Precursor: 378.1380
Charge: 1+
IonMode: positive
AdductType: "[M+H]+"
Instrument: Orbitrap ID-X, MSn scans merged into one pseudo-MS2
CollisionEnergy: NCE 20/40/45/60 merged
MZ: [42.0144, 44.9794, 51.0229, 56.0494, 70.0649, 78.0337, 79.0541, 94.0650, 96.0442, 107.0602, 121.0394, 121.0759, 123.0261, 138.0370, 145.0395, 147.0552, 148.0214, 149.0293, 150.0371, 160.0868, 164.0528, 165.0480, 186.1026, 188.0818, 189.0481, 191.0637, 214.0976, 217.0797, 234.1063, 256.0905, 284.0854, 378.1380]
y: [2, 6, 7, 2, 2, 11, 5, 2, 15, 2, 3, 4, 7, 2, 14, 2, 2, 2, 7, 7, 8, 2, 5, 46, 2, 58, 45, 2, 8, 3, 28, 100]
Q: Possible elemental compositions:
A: C12H20F5N5OS (-0.4 ppm), C12H29ClN3O4PS (+0.6 ppm), C20H19N5OS (-0.8 ppm), C15H19F4N5S (+2.6 ppm), C17H25F2NO2S2 (+3.3 ppm); 49 CHNOPSFCl formulas within 5 ppm
Q: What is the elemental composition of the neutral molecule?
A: C20H19N5OS
Q: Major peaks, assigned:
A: 234.1063 C12H16N3S+; 214.0976 C12H12N3O+; 191.0637 C10H11N2S+; 188.0818 C10H10N3O+; 145.0395 C8H5N2O+
Q: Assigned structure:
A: Cc1cccc2sc(N3CCN(c4cc(=O)n5ccccc5n4)CC3)nc12
